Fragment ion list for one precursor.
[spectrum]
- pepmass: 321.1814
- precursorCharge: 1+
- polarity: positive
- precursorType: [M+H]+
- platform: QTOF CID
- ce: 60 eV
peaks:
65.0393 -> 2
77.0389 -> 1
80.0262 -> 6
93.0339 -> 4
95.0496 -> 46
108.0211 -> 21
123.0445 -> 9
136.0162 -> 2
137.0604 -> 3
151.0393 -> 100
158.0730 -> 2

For [M+H]+ the neutral molecule weighs 321.1814 - 1.0073 = 320.1741.
27 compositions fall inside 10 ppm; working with C17H24N2O4 (+1.6 ppm; RDBE 7).
Here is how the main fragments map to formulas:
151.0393 C8H7O3+, loss of C9H18N2O
123.0445 C7H7O2+, loss of C10H18N2O2
95.0496 C6H7O+, loss of C11H18N2O3
93.0339 C6H5O+, loss of C11H20N2O3
Formula C17H24N2O4 - structure COc1ccc(C(=O)N(C)CCC(N)=O)c(OC2CCCC2)c1.
